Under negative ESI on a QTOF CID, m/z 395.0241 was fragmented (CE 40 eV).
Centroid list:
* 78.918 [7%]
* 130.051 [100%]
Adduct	[M-H]-
Neutral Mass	396.0321
Formula	C16H17BrN2O5
Fragments	130.051 C5H8NO3-; 78.918 Br-
Rdbe	9
Smiles	O=C(O)C1CN(C(=O)C2CCN(c3ccccc3Br)C2=O)CCO1
